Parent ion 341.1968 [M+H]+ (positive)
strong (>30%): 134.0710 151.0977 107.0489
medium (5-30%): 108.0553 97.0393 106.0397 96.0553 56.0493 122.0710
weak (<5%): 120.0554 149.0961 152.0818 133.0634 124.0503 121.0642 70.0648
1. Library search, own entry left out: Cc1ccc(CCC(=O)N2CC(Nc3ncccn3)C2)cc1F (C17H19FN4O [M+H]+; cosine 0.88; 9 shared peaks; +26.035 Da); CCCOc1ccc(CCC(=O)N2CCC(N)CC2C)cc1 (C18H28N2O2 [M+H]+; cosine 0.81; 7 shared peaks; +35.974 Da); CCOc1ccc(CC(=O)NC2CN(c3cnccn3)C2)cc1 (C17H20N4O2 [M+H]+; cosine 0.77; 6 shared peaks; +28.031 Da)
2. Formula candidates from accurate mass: C15H29FO7 (-0.6 ppm), C11H28N6O4S (+0.7 ppm), C19H24N4O2 (-1.2 ppm), C14H24F4N4O (+2.6 ppm); 19 CHNOPSFCl formulas within 5 ppm
3. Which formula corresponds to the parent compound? C19H24N4O2
4. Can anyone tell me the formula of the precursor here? C19H25N4O2+
5. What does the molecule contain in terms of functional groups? amide, benzene ring, pyrimidine
6. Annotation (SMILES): CCCOc1ccc(CCC(=O)N2CC(Nc3ncccn3)C2)cc1
7. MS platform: Orbitrap ID-X
8. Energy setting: NCE 60%
